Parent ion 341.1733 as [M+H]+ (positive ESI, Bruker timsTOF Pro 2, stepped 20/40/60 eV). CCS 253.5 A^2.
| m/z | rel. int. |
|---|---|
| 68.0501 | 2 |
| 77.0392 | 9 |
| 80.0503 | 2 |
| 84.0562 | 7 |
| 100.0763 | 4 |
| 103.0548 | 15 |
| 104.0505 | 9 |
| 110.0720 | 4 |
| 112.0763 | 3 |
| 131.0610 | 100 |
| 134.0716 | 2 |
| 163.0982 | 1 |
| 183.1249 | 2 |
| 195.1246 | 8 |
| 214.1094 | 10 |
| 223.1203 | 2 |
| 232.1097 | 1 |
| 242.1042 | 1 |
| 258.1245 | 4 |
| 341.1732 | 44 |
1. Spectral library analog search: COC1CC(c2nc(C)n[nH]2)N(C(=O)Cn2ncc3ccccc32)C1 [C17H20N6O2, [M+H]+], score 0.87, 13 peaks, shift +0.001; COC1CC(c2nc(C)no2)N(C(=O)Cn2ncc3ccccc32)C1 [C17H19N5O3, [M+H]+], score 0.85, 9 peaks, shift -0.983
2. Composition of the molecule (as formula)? C17H20N6O2
3. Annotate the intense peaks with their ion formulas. 258.1245 C14H16N3O2+; 195.1246 C9H15N4O+; 131.0610 C8H7N2+; 84.0562 C3H6N3+; 77.0392 C6H5+
4. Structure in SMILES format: COC1CC(c2nncn2C)N(C(=O)Cn2ncc3ccccc32)C1
